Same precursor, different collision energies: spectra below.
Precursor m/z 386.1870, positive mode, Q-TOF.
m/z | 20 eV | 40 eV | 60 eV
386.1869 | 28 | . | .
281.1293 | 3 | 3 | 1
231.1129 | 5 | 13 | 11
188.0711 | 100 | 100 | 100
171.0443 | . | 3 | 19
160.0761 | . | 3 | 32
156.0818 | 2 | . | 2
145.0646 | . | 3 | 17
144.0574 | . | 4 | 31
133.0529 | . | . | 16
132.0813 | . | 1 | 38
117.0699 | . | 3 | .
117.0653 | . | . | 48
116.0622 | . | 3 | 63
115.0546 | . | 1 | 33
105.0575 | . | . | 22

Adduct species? [M+H]+
Main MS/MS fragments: 231.1129 C13H15N2O2+, 188.0711 C11H10NO2+, 171.0443 C11H7O2+, 160.0761 C10H10NO+, 145.0646 C10H9O+, 133.0529 C8H7NO+, 132.0813 C9H10N+, 116.0622 C9H8+
What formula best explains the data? C24H23N3O2
Which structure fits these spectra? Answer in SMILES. O=C1CCCc2cc(C(=O)N3CCn4cccc4C3c3ccccc3)ccc2N1
Library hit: 7-{1-phenyl-1H,2H,3H,4H-pyrrolo[1,2-a]pyrazine-2-carbonyl}-2,3,4,5-tetrahydro-1H-1-benzazepin-2-one
